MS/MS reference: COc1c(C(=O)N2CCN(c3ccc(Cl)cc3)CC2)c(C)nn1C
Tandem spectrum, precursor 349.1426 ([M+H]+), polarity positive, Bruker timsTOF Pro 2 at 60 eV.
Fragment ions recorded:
strong (>30%): 118.0651 132.0810 138.0110 138.0429 139.0504
medium (5-30%): 71.0602 93.0449 110.9997 117.0575 130.0656 137.0347 152.0267 153.0339 153.0666 154.0424
